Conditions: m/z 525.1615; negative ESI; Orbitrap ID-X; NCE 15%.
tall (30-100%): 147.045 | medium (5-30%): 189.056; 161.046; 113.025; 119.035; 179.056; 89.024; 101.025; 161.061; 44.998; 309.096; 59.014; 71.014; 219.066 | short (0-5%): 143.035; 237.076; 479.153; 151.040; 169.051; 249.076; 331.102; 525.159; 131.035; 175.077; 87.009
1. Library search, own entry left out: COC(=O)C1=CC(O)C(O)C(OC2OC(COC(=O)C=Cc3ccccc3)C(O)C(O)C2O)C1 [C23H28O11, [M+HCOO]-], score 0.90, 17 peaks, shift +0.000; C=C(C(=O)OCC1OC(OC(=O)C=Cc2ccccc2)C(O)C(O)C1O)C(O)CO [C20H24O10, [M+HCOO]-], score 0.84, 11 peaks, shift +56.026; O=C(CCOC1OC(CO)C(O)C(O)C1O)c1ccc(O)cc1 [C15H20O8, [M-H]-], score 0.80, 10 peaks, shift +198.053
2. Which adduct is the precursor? [M+HCOO]-
3. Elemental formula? C23H28O11
4. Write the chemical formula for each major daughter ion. 189.056 C11H9O3-, 179.056 C6H11O6-, 161.046 C6H9O5-, 147.045 C9H7O2-, 119.035 C4H7O4-, 113.025 C5H5O3-, 101.025 C4H5O3-, 89.024 C3H5O3-
5. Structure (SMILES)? COC(=O)C1=CC(O)C(O)C(OC2OC(CO)C(O)C(O)C2OC(=O)C=Cc2ccccc2)C1
